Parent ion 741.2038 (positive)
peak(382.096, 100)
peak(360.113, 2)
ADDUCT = [2M+Na]+
FORMULA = C21H14FN3O2
FRAGMENTS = 382.096 C21H14FN3NaO2+
INSTRUMENT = Bruker timsTOF Pro 2
COLLISION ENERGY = 40 eV
CCS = 261.8
